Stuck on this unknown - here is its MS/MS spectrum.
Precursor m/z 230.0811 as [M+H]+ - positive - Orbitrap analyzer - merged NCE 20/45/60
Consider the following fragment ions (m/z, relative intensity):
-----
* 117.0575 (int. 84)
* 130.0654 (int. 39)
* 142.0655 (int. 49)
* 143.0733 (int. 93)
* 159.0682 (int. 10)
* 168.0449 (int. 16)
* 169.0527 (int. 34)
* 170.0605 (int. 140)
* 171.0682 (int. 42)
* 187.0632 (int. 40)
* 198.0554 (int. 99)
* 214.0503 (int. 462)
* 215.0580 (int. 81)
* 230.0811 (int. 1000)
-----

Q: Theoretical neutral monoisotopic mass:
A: 229.0739
Q: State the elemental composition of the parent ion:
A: C13H12NO3+
Q: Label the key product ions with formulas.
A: 214.0503 C12H8NO3+, 198.0554 C12H8NO2+, 170.0605 C11H8NO+
Q: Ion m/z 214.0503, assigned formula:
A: C12H8NO3+
Q: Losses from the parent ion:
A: CH4O (methanol) to 198.0554
Q: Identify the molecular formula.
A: C13H11NO3
Q: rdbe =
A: 9
Q: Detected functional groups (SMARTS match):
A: carboxylic acid, methoxy, benzene ring, pyridine
Q: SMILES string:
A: COc1ccc(C(=O)O)cc1-c1ccccn1
Q: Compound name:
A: 4-methoxy-3-(pyridin-2-yl)benzoic acid
